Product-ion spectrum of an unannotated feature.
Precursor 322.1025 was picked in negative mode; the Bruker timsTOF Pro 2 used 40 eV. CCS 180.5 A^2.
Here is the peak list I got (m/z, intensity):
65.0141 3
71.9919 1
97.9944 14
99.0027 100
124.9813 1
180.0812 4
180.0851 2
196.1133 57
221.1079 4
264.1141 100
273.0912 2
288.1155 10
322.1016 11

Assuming [M-H]-, subtracting the adduct gives 322.1025 + 1.0073 = 323.1098 Da for the neutral.
formula_candidates=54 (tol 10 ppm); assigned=C18H17N3OS; error=+1.7 ppm; rdbe=12
Taking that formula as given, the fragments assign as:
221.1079 C15H13N2-, loss of C3H3NOS
196.1133 C14H14N-, loss of C4H2N2OS
180.0812 C13H10N-, loss of C5H6N2OS
99.0027 C3H3N2S-, loss of C15H13NO
97.9944 C3H2N2S-, loss of C15H14NO
Substructure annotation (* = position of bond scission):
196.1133 *c1c2c(nc3ccccc13)CCC(C)C2
180.0812 *c1c2c(nc3ccccc13)CCC(*)C2
99.0027 *Nc1nccs1
97.9944 *Nc1nccs1
Correct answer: CC1CCc2nc3ccccc3c(C(=O)Nc3nccs3)c2C1 with formula C18H17N3OS
